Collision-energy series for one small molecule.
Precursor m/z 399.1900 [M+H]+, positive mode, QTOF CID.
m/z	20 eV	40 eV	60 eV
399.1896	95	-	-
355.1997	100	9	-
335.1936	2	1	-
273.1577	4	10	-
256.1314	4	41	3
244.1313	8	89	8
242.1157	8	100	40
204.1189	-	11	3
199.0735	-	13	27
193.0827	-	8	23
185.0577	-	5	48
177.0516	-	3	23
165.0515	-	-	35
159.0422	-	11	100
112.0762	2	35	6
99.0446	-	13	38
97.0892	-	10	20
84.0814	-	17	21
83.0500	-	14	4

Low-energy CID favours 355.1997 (C19H26F3N2O+), whereas high-energy CID favours 159.0422 (C8H6F3+).
{"fragments": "355.1997 C19H26F3N2O+; 273.1577 C14H20F3N2+; 256.1314 C14H17F3N+; 244.1313 C13H17F3N+; 242.1157 C13H15F3N+; 204.1189 C13H15FN+; 199.0735 C11H10F3+; 193.0827 C12H11F2+", "formula": "C20H25F3N2O3", "smiles": "CN1CCCC(CNC(=O)C2(C(=O)O)CCC2)C1c1ccc(C(F)(F)F)cc1"}
